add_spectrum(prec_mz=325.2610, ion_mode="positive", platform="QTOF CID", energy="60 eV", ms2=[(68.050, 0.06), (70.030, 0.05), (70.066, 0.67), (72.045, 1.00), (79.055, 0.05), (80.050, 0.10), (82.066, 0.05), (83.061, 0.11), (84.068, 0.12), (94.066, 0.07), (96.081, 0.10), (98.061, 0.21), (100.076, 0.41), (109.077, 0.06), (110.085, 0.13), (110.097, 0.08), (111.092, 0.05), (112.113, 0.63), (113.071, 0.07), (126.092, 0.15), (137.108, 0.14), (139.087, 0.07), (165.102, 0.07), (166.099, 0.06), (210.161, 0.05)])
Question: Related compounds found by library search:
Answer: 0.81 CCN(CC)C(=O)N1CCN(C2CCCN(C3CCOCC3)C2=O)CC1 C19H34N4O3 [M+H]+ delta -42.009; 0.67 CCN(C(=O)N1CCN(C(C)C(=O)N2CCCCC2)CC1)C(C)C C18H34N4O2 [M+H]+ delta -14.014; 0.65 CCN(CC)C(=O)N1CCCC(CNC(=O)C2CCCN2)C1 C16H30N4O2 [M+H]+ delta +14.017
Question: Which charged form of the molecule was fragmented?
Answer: [M+H]+
Question: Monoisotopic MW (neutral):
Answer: 324.2525
Question: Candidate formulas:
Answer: C14H33FN4O3 (+0.2 ppm), C10H32N10S (+1.6 ppm), C17H32N4O2 (+3.7 ppm), C12H33ClN8 (+6.3 ppm), C10H29FN10O (+8.4 ppm); 7 CHNOPSFCl formulas within 10 ppm
Question: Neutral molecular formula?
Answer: C17H32N4O2
Question: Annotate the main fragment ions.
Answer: 112.113 C7H14N+, 100.076 C5H10NO+, 98.061 C5H8NO+, 72.045 C3H6NO+, 70.066 C4H8N+
Question: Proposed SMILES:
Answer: C(C)(C)N1CCCC(N2CCN(C(=O)N(CC)CC)CC2)C1=O
